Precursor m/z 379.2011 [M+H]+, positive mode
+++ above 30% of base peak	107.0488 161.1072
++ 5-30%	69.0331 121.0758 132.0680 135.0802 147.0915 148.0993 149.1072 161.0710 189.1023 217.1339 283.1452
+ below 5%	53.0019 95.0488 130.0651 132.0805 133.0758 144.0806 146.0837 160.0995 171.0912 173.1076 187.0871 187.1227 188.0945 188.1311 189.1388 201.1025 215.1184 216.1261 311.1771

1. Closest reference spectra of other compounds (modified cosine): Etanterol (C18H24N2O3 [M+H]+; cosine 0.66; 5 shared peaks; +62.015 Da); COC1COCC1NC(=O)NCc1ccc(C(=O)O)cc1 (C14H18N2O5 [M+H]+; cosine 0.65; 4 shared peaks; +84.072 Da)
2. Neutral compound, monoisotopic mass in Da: 378.1943
3. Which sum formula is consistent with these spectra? C23H26N2O3
4. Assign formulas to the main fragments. 161.1072 C10H13N2+; 135.0802 C9H11O+; 107.0488 C7H7O+
5. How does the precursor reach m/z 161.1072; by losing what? C13H14O3
6. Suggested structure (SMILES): CCOc1ccc(CC(=O)Nc2ccc3c(c2)CCCN3C(=O)C2CC2)cc1
7. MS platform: Orbitrap ID-X
8. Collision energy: NCE 60%
